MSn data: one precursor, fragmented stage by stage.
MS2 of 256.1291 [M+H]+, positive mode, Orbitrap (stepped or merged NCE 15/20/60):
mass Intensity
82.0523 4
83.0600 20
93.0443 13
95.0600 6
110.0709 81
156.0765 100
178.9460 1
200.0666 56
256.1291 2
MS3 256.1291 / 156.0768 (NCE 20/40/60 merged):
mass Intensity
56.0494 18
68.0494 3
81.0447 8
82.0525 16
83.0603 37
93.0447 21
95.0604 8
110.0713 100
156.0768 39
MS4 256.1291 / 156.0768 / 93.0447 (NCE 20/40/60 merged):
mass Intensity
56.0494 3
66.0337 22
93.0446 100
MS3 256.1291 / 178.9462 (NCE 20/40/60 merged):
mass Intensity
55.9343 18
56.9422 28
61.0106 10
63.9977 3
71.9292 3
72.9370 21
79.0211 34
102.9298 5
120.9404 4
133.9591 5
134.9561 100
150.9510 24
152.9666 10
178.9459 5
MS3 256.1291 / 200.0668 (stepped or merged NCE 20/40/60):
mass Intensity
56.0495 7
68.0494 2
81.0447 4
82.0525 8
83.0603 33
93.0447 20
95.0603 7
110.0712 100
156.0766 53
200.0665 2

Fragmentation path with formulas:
C11H18N3O4+, minus C5H8O2 gives C6H10N3O2+, minus CH5NO2 gives C5H5N2+
C11H18N3O4+, minus C4H8 gives C7H10N3O4+
1. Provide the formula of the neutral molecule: C11H17N3O4
2. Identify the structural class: Amino acids, peptides, and analogues
3. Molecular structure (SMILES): CC(C)(C)OC(=O)NC(Cc1cnc[nH]1)C(=O)O
4. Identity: Boc-His-OH
